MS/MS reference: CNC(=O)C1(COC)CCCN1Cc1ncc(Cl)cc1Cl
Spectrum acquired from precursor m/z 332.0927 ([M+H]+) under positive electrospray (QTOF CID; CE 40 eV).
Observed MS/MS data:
[98.061 | 87 C5H8NO+ / 113.084 | 100 C6H11NO+ / 159.972 | 36 C6H4Cl2N+ / 200.004 | 11 C9H8Cl2N+ / 205.053 | 11 C11H10ClN2+ / 241.030 | 32 C11H11Cl2N2+ / 269.025 | 13 C12H11Cl2N2O+ / 273.056 | 45 C12H15Cl2N2O+]
